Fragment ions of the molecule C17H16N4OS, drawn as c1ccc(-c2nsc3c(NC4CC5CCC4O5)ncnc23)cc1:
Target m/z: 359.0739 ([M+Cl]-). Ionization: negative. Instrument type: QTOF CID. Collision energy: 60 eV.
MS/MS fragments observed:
strong (>30%): 227.0394
medium (5-30%): 95.9784 135.9979 225.0237 226.0462 228.0492
weak (<5%): 81.9762 110.9990 123.9986 160.9917 163.0076 240.0573 252.0571 269.0417 279.0738
Collision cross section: 201.9
